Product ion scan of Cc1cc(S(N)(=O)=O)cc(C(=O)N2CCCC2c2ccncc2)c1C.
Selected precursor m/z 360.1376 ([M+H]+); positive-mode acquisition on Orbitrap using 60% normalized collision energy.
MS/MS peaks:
80.0492 42 C5H6N+
91.0540 16 C7H7+
93.0696 34
103.0540 27 C8H7+
120.0806 70 C8H10N+
121.0646 35
130.0650 17 C9H8N+
184.0427 38 C8H10NO2S+
208.1122 16
212.0378 100 C9H10NO3S+
224.1436 18
253.1338 24 C16H17N2O+
